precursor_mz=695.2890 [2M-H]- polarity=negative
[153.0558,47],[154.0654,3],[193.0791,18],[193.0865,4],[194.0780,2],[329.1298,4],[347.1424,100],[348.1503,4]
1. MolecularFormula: C18H21FN2O4
2. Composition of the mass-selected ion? C36H41F2N4O8-
3. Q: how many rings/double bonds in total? 9
4. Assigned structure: O=C(CC1(C(=O)O)CCCC1)Nc1cc(N2CCCC2=O)ccc1F
5. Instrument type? Bruker timsTOF Pro 2
6. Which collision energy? 40 eV
7. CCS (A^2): 245.4
